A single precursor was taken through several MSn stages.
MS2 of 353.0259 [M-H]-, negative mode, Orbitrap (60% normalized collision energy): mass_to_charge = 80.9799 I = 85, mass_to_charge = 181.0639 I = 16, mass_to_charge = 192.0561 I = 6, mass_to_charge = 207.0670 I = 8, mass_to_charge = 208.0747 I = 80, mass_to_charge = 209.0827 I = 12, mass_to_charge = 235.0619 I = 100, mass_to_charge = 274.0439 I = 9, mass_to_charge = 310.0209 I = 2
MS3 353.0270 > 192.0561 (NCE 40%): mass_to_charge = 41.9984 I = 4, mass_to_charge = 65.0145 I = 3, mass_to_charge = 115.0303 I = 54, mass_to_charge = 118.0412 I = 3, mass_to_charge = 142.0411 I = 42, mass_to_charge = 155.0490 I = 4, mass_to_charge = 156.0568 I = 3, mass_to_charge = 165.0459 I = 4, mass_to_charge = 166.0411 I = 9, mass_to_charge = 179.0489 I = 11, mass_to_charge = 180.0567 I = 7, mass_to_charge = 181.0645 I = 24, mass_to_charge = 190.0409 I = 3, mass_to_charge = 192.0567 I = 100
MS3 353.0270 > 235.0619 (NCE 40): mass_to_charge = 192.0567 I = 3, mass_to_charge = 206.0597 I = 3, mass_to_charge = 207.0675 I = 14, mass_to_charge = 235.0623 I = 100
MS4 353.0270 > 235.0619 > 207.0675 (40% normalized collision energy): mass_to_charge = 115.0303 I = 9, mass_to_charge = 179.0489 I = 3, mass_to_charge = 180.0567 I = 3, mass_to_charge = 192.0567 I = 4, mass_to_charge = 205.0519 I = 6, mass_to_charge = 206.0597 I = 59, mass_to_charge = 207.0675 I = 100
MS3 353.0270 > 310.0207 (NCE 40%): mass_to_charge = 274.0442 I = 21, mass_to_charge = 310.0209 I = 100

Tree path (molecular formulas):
C17H10ClN4OS- -(C5H4ClNOS)-> C12H6N3-
C17H10ClN4OS- -(C4H3ClS)-> C13H7N4O- -(CO)-> C12H7N4-
C17H10ClN4OS- -(CHNO)-> C16H9ClN3S-
Determine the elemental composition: C17H11ClN4OS. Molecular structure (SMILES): c1nccc2nc(-c3ccc(NC(=O)c4csc(Cl)c4)cc3)[nH]c12.
